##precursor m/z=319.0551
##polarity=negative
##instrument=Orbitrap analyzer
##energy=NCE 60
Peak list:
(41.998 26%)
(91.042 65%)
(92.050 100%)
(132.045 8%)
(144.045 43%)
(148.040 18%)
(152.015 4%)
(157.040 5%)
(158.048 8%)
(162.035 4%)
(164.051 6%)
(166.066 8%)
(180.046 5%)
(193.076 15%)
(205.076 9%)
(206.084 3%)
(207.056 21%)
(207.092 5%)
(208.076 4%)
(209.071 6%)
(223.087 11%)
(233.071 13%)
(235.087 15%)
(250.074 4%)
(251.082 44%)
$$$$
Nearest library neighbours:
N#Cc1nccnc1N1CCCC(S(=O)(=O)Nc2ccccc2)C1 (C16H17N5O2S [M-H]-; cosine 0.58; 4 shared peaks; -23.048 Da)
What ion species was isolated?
[M-H]-
Which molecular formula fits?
C15H13FN2O3S
Inferred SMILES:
c1ccc(NS(=O)(=O)c2cc3c(cc2F)NC(=O)CC3)cc1
